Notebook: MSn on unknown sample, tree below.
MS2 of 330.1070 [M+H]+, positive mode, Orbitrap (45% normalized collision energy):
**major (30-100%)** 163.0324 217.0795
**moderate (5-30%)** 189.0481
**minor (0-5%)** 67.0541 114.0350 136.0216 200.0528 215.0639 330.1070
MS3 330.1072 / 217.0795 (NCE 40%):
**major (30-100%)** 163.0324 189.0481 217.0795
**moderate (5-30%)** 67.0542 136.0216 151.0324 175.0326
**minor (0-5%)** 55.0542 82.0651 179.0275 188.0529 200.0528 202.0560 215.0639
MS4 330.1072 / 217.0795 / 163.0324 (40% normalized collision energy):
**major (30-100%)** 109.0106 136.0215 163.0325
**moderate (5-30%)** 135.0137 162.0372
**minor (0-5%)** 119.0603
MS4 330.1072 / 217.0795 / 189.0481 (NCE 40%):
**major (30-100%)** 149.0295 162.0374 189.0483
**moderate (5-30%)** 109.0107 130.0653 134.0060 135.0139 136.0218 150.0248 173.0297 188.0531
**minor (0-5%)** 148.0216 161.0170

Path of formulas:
C17H17FN3OS+, minus C5H4FNO gives C12H13N2S+, minus C4H6 gives C8H7N2S+
C17H17FN3OS+, minus C5H4FNO gives C12H13N2S+, minus C2H4 gives C10H9N2S+
{"formula": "C17H16FN3OS", "smiles": "Fc1ccc(OCC2CCN(c3nc4ccccc4s3)C2)nc1"}
